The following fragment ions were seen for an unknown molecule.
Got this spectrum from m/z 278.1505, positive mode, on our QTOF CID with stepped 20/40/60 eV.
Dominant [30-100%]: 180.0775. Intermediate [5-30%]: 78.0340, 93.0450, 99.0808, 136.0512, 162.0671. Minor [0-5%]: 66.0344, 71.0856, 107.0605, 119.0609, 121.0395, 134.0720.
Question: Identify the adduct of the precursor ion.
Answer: [M+H]+
Question: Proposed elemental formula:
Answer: C14H19N3O3
Question: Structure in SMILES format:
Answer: CC(C)(C)CC(=O)OCCn1nc2ccccn2c1=O
